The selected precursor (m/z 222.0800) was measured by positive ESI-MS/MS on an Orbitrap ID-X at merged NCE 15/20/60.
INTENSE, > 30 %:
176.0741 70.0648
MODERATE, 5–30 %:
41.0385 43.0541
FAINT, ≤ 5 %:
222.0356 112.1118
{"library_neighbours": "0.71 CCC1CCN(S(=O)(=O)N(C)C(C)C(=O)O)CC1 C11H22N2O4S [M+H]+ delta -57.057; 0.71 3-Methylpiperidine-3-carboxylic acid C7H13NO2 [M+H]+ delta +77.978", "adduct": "[M+H]+", "formula": "C8H15NO4S", "precursor_ion": "C8H16NO4S+", "fragments": "176.0741 C7H14NO2S+; 70.0648 C4H8N+; 43.0541 C3H7+; 41.0385 C3H5+", "neutral_losses": "CH2O2 (formic acid (or H2O + CO)) to 176.0741", "groups": "carboxylic acid; sulfonamide; pyrrolidine", "smiles": "CCCS(=O)(=O)N1CCCC1C(=O)O"}
